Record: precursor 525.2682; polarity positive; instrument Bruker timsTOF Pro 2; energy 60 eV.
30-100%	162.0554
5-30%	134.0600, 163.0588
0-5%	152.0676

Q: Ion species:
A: [2M+H]+
Q: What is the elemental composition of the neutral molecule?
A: C14H18N2O3
Q: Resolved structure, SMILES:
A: CC(=O)Nc1cccc(C(=O)N2CCOC(C)C2)c1
